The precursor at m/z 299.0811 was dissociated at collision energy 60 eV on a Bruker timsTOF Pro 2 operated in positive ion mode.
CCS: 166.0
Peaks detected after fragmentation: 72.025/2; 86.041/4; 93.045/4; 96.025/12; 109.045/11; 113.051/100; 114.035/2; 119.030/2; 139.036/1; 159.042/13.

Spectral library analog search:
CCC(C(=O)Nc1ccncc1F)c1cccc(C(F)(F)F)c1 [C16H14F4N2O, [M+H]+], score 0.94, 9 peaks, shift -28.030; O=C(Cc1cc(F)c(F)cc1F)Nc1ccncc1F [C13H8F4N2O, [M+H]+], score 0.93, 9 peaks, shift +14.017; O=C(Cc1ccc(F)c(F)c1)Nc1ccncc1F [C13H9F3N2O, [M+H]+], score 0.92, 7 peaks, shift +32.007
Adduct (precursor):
[M+H]+
Formula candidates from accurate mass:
C14H10F4N2O (+3.0 ppm), C9H19N2O5PS (-4.7 ppm), C9H13F3N4O2S (+9.0 ppm); 54 CHNOPSFCl formulas within 10 ppm
What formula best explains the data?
C14H10F4N2O
Proposed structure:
O=C(Cc1cccc(C(F)(F)F)c1)Nc1ccncc1F
